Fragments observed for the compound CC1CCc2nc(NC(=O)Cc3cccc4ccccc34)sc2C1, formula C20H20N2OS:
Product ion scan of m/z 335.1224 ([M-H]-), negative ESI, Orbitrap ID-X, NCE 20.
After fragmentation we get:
mz=335.1221 int=100 (C20H19N2OS-)
mz=167.0642 int=45 (C8H11N2S-)
mz=167.0494 int=10 (C12H7O-)
mz=141.0704 int=26 (C11H9-)
